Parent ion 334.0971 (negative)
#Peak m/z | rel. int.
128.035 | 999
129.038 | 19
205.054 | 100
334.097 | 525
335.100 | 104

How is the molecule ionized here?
[M-H]-
Write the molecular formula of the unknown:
C16H18ClN3O3
How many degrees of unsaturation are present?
9
Structural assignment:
CC(CNC(=O)N1CCn2c(cc3ccc(Cl)cc32)C1)C(=O)O
Which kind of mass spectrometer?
Bruker timsTOF Pro 2
Energy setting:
20 eV
Collision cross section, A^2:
185.1
